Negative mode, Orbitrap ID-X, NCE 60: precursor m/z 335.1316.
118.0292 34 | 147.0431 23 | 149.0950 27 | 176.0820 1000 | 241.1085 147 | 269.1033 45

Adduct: [M-H]-
Formula: C16H18F2N4O2
Fragments: 269.1033 C14H13N4O2-; 241.1085 C13H13N4O-; 176.0820 C9H10N3O-; 118.0292 C7H4NO-
Groups: amide, pyridine, pyrazole
Smiles: O=C(Nc1cc(C2CCCC2)[nH]n1)c1ccc(OCC(F)F)nc1
